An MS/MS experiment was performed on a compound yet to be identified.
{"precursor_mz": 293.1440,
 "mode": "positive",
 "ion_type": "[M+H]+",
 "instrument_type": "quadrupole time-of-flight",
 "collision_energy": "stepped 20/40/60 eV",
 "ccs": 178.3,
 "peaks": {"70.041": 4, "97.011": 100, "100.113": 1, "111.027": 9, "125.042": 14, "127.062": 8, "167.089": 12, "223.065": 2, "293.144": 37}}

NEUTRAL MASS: 292.1358
PRECURSOR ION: C14H21N4OS+
FRAGMENTS: 167.089 C10H15S+; 127.062 C4H7N4O+; 97.011 C5H5S+; 70.041 C2H4N3+
FORMULA: C14H20N4OS
RDBE: 7
GROUPS: amide; thiophene
SMILES: CCC(CC)C(NC(=O)Cn1cncn1)c1cccs1
